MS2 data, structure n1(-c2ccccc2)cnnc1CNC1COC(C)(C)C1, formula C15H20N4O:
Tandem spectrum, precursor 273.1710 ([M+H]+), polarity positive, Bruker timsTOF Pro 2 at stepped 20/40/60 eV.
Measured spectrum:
146.0718[1.00] = C8H8N3+
273.1720[0.17] = C15H21N4O+
217.1092[0.11] = C11H13N4O+
77.0386[0.10] = C6H5+
175.0983[0.10] = C9H11N4+
128.1077[0.06] = C7H14NO+
91.0546[0.04]
104.0498[0.03]
Ion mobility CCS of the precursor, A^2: 163.2
